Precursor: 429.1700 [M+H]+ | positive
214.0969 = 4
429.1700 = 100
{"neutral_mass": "428.1631", "formula": "C20H24N6O3S", "groups": "methoxy; sulfonamide; benzene ring; pyrazole", "smiles": "COc1ccccc1-c1ccc(N2CC(N(C)S(=O)(=O)c3c(C)n[nH]c3C)C2)nn1", "instrument": "Orbitrap ID-X", "collision_energy": "NCE 20"}
